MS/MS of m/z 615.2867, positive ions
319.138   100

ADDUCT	[2M+Na]+
FORMULA	C13H20N4O4
INSTRUMENT	Bruker timsTOF Pro 2
COLLISION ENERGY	20 eV
CCS	245.3
